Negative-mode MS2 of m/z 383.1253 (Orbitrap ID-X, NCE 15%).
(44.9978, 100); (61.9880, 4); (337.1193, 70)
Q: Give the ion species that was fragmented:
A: [M+HCOO]-
Q: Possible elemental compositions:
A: C12H24ClN4O3P (-1.1 ppm), C19H18N2O4 (+1.3 ppm), C8H21ClF2N6O4 (-2.9 ppm); 33 CHNOPSFCl formulas within 5 ppm
Q: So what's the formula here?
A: C19H18N2O4
Q: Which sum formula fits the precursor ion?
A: C20H19N2O6-
Q: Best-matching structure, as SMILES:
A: COc1cc(OC)cc(C(=O)NCc2cncc(-c3ccco3)c2)c1
